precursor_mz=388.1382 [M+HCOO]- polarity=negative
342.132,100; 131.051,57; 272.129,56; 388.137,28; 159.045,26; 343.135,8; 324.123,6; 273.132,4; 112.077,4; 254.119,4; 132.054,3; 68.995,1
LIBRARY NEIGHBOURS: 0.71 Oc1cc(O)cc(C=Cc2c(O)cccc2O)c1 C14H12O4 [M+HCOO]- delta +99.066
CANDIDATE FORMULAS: C17H20F3NO3 (+1.4 ppm), C10H23F2N7S2 (-7.1 ppm), C17H26ClNO2S (+7.9 ppm), C12H27ClN3O4P (-8.1 ppm), C14H24F3NO3S (-8.5 ppm); 55 CHNOPSFCl formulas within 10 ppm
FORMULA: C17H20F3NO3
FRAGMENTS: 342.132 C17H19F3NO3-, 272.129 C16H18NO3-, 131.051 C9H7O-
RDBE: 7
NAME: 2-[4-(2,2,2-trifluoro-1-hydroxyethyl)piperidine-1-carbonyl]-2,3-dihydro-1H-inden-2-ol
SMILES: O=C(N1CCC(C(O)C(F)(F)F)CC1)C1(O)Cc2ccccc2C1
INSTRUMENT: Bruker timsTOF Pro 2
COLLISION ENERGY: stepped 20/40/60 eV
CCS: 182.8
